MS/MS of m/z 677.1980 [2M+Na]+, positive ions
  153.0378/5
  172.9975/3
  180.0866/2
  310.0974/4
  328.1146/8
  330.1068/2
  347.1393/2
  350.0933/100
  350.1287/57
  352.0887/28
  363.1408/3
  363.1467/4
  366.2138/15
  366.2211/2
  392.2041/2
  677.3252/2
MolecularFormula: C16H19ClFNO3
Q: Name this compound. 3-[1-(2-chloro-4-fluoro-5-methylbenzoyl)piperidin-3-yl]propanoic acid
Tentative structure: Cc1cc(C(=O)N2CCCC(CCC(=O)O)C2)c(Cl)cc1F
Which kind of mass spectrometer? Bruker timsTOF Pro 2
Which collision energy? 40 eV
Collision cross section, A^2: 245.2
